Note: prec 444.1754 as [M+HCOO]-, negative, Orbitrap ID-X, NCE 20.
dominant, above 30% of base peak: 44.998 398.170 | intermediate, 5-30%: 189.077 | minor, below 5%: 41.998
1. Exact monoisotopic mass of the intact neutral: 399.1770
2. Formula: C19H24F3N3O3
3. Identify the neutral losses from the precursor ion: CH2O2 (formic acid from the adduct) to 398.170
4. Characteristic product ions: 41.998 = cyanate
5. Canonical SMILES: CC(C)N(CC(N)=O)C(=O)C1CCN(C(=O)c2ccc(C(F)(F)F)cc2)CC1
